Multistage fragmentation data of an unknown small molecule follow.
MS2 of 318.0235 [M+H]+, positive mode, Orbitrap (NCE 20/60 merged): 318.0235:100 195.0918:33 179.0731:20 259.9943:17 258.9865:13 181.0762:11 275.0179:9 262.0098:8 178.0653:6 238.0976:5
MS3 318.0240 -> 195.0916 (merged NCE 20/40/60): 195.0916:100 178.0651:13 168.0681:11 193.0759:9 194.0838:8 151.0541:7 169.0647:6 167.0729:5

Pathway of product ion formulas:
C14H13BrN3O+ -(CH2BrNO)-> C13H11N2+
Give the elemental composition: C14H12BrN3O. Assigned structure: Nc1ncc(Br)cc1-c1ccc2c(c1)CCNC2=O.
